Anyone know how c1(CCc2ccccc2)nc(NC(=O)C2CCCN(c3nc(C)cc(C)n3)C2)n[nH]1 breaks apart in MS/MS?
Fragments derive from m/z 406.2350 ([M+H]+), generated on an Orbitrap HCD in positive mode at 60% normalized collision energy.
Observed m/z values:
tall at m/z 162.1026, 190.1339.
medium at m/z 125.0709, 136.0870, 150.1026, 200.1183, 218.1289.
short at m/z 67.0541, 189.1136.
